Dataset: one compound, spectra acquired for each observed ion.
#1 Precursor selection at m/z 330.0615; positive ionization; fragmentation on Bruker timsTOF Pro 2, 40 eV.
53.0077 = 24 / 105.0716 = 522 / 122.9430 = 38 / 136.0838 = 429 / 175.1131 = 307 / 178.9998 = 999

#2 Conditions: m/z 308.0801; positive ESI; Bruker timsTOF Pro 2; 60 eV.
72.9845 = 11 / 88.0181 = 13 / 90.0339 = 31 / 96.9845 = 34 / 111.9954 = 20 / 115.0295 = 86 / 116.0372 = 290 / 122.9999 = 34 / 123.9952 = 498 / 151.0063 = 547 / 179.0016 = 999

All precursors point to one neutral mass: 307.0723 from 330.0615 as [M+Na]+, 307.0728 from 308.0801 as [M+H]+.
Formula	C14H14ClN3O3
Fragments	from the [M+H]+ precursor, 179.0016 C8H4ClN2O+, 151.0063 C7H4ClN2+, 116.0372 C7H4N2+, 115.0295 C7H3N2+, 90.0339 C6H4N+
Smiles	c1nn2cccc(Cl)c2c1C(=O)N1CCCC(C(=O)O)C1
